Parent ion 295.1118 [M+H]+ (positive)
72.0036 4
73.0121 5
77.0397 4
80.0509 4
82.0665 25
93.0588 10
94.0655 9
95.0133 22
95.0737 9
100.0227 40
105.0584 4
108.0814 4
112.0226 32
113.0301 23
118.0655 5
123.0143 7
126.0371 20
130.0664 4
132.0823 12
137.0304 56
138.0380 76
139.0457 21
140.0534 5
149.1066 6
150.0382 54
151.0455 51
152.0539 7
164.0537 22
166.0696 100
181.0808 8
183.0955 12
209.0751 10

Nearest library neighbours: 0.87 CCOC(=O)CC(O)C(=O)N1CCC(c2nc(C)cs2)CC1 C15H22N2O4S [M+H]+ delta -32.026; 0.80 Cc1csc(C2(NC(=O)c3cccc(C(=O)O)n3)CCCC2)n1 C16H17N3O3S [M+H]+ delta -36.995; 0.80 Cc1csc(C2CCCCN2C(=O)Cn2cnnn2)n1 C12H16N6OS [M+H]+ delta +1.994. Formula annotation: C14H18N2O3S. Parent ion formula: C14H19N2O3S+. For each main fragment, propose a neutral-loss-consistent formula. 166.0696 C9H12NS+, 151.0455 C8H9NS+, 150.0382 C8H8NS+, 138.0380 C7H8NS+, 137.0304 C7H7NS+. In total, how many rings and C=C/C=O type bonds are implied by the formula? 7. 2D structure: Cc1csc(C2CCN(C(=O)C3(C(=O)O)CC3)CC2)n1. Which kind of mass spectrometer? Bruker timsTOF Pro 2. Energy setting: 60 eV. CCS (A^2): 160.0.
